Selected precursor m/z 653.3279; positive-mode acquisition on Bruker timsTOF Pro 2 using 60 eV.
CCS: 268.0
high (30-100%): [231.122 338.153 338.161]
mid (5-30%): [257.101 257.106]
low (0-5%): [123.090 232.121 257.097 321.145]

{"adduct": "[2M+Na]+", "formula": "C16H21N5O2", "groups": "amide; lactam; pyrazole", "smiles": "c1c(C2C(CNC(=O)c3[nH]ccc3C)CC(=O)N2C)cnn1C"}
